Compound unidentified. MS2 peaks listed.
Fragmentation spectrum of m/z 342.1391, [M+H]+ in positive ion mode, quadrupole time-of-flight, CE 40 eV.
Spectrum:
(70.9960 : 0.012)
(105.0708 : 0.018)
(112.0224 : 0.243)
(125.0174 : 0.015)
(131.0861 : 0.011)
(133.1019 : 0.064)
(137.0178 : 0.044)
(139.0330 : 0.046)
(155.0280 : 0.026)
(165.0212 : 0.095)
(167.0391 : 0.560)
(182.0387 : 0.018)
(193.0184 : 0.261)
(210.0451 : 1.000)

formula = C17H19N5OS
smiles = Cc1ccc(C)c(C(C)NC(=O)c2sc(-c3nnc[nH]3)nc2C)c1
